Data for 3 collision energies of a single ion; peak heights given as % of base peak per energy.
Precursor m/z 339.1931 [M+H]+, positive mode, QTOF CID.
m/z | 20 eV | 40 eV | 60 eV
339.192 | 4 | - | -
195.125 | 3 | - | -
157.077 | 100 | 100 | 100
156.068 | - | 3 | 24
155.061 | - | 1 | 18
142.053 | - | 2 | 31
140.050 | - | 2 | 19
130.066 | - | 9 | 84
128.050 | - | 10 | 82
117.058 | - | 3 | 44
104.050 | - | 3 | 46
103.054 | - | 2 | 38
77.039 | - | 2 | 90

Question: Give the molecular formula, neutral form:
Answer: C18H22N6O
Question: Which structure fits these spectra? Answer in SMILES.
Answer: COCc1nc2n(n1)CCCC2NCc1cnn(-c2ccccc2)c1
Question: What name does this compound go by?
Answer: 2-(methoxymethyl)-N-[(1-phenyl-1H-pyrazol-4-yl)methyl]-5H,6H,7H,8H-[1,2,4]triazolo[1,5-a]pyridin-8-amine
